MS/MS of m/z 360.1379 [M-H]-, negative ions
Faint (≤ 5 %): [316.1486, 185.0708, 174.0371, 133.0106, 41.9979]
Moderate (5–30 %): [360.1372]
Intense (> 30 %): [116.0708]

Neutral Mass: 361.1460
Formula: C18H23N3O3S
Fragments: 116.0708 C5H10NO2-; 41.9979 CNO-
Smiles: CCCc1cc(-c2nc(CC(=O)NC(C(=O)O)C(C)C)cs2)ccn1
Instrument: Orbitrap ID-X
Collision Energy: NCE 20
